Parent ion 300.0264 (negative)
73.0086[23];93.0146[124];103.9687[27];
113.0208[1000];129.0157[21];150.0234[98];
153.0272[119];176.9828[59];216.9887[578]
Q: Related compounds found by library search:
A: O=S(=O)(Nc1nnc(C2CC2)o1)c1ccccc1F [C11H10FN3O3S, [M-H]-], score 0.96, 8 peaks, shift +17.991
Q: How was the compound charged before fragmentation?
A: [M-H]-
Q: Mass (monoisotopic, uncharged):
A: 301.0333
Q: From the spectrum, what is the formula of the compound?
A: C11H9F2N3O3S
Q: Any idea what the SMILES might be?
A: O=S(=O)(Nc1nnc(C2CC2)o1)c1cccc(F)c1F
Q: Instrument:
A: Bruker timsTOF Pro 2
Q: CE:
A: 40 eV
Q: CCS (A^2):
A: 161.8
